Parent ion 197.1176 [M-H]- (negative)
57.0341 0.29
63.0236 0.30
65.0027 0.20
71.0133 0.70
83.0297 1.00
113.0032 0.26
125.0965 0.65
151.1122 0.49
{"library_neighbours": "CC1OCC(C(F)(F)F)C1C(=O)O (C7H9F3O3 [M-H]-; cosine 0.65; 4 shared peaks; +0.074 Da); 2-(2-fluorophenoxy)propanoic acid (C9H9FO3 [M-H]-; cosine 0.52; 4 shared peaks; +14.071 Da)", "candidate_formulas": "C11H18O3 (-3.6 ppm)", "formula": "C11H18O3", "fragments": "151.1122 C10H15O-, 125.0965 C8H13O-, 71.0133 C3H3O2-, 63.0236 C5H3-, 57.0341 C3H5O-", "groups": "carboxylic acid, alcohol", "smiles": "O=C(O)C1CC(O)(C2CCCCC2)C1", "instrument": "Orbitrap ID-X", "collision_energy": "60% (normalized)"}
